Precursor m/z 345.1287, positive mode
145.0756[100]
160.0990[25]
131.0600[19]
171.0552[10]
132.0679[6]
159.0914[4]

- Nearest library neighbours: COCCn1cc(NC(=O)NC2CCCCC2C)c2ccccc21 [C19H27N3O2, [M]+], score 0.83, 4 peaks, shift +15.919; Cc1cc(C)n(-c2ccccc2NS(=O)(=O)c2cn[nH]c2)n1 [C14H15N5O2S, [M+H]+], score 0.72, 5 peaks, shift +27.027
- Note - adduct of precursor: [M]+
- Candidate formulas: C18H17F2N3O2 (+1.1 ppm), C8H15F4N9O2 (+2.2 ppm), C15H21ClF5N (+2.8 ppm); 36 CHNOPSFCl formulas within 5 ppm
- Suggest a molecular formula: C18H17F2N3O2
- Which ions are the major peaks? 171.0552 C10H7N2O+; 160.0990 C10H12N2+; 145.0756 C9H9N2+; 132.0679 C8H8N2+; 131.0600 C8H7N2+
- Structure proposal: CCn1cc(NC(=O)Nc2ccc(OC(F)F)cc2)c2ccccc21
- Which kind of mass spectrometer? Orbitrap ID-X
- Energy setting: NCE 60
